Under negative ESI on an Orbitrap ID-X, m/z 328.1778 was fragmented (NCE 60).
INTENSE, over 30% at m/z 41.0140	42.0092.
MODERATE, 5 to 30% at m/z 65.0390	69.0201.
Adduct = [M-H]-
Formula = C17H23N5O2
Fragments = 69.0201 CHN4-; 65.0390 C5H5-
Groups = amide; alcohol; benzene ring; piperidine
Smiles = CCC(CC(=O)N1CCC(O)(c2nn[nH]n2)CC1)c1ccccc1
